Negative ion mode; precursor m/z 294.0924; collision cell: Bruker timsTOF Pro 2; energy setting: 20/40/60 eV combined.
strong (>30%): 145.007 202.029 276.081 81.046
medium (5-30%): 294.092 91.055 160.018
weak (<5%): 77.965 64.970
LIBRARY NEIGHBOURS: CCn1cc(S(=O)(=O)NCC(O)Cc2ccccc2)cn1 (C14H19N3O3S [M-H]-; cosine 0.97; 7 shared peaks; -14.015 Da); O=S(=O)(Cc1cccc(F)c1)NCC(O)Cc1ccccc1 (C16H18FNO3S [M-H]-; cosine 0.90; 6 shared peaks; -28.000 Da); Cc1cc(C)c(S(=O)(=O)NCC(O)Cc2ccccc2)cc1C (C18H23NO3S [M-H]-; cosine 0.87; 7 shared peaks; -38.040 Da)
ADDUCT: [M-H]-
NEUTRAL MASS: 295.0991
FORMULA: C13H17N3O3S
SMILES: Cn1cc(S(=O)(=O)NCC(O)Cc2ccccc2)cn1
NAME: N-(2-hydroxy-3-phenylpropyl)-1-methyl-1H-pyrazole-4-sulfonamide
